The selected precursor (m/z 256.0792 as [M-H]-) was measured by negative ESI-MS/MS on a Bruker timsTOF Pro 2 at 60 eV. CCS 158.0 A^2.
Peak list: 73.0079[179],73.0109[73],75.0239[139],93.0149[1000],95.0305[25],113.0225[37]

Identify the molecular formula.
C12H13F2NO3
Fragmentation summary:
113.0225 C6H3F2-, 93.0149 C6H2F-, 75.0239 C6H3-, 73.0079 C6H-
Can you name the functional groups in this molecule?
carboxylic acid, amide, benzene ring, aryl fluoride
Structural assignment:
CC(C)C(NC(=O)c1c(F)cccc1F)C(=O)O
